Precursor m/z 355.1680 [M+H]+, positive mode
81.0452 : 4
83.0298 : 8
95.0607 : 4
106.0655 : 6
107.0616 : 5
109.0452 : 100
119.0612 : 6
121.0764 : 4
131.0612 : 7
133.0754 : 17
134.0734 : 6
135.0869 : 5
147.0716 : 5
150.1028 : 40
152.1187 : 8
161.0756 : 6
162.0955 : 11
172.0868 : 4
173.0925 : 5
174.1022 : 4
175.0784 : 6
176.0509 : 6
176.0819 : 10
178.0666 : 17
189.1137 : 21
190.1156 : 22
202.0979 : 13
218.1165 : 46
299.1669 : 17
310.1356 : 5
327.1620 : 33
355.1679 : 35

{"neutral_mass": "354.1604", "candidate_formulas": "C18H19FN6O (+0.8 ppm), C17H23F5O2 (-3.1 ppm), C15H31O5PS (-6.4 ppm), C20H22N2O4 (+7.8 ppm); 62 CHNOPSFCl formulas within 10 ppm", "formula": "C18H19FN6O", "fragments": "176.0819 C9H10N3O+, 152.1187 C8H14N3+, 150.1028 C8H12N3+, 133.0754 C8H9N2+, 109.0452 C7H6F+", "smiles": "O=C(c1cn(Cc2cccc(F)c2)nn1)N1CCCC(c2ccn[nH]2)C1", "name": "1-{1-[(3-fluorophenyl)methyl]-1H-1,2,3-triazole-4-carbonyl}-3-(1H-pyrazol-5-yl)piperidine", "instrument": "Bruker timsTOF Pro 2", "collision_energy": "stepped 20/40/60 eV", "ccs": "187.6"}
